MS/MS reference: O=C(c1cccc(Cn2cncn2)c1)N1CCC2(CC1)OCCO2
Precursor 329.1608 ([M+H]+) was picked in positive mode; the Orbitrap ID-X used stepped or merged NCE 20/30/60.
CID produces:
45.0332   3,
55.0175   7,
55.0539   9,
83.0487   100,
91.0538   18,
99.0436   41,
119.0487   27,
127.0749   20,
134.0595   5,
158.0709   4,
186.0658   18,
203.0924   17,
215.0923   5,
260.1272   3,
267.1241   3,
285.1345   3,
329.1605   23
